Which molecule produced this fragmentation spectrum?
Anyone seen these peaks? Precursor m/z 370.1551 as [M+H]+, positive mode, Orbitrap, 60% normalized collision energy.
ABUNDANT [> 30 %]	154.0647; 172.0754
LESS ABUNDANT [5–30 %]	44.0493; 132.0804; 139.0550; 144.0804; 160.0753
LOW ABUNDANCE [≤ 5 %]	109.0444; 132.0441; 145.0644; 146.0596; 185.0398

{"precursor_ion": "C20H21FN3O3+", "fragments": "172.0754 C11H10NO+, 160.0753 C10H10NO+, 154.0647 C11H8N+", "diagnostic_ions": "109.0444 = fluorobenzyl", "formula": "C20H20FN3O3", "groups": "lactam; methoxy; urea; benzene ring; pyrrolidine; aryl fluoride", "smiles": "COc1cc(F)cc(CNC(=O)N2CCC3(C2)C(=O)Nc2ccccc23)c1"}
